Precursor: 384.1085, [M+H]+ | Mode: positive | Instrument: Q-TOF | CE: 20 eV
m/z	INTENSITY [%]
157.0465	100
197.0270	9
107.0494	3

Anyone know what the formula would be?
C18H19F2NO4S
Which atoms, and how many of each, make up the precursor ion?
C18H20F2NO4S+
Substructures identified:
amide, sulfone, benzene ring
Connectivity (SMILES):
CCS(=O)(=O)c1ccccc1C(=O)N(C)Cc1ccc(OC(F)F)cc1
